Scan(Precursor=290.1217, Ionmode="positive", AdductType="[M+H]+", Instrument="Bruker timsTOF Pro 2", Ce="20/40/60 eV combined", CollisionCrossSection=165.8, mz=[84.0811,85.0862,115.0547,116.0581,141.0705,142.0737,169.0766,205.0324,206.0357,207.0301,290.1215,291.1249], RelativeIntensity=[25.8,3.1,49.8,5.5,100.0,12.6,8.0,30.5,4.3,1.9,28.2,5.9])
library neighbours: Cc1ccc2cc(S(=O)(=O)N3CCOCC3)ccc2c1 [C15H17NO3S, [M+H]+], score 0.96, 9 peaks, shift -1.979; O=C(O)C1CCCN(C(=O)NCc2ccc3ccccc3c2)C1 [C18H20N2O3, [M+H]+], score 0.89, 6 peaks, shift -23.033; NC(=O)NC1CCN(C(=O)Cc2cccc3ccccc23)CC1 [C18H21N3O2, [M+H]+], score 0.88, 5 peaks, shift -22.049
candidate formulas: C9H19N7S2 (+0.3 ppm), C16H19NO2S (+2.7 ppm), C10H22Cl2FN3O (+7.0 ppm), C13H23NO2S2 (-9.0 ppm), C9H20FNO8 (-9.9 ppm); 28 CHNOPSFCl formulas within 10 ppm
formula: C16H19NO2S
fragments: 205.0324 C11H9O2S+, 141.0705 C11H9+, 84.0811 C5H10N+
diagnostic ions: 84.0811 = tetrahydropyridinium (piperidine type)
smiles: Cc1ccc2cc(S(=O)(=O)N3CCCCC3)ccc2c1
name: 1-[(6-methylnaphthalen-2-yl)sulfonyl]piperidine
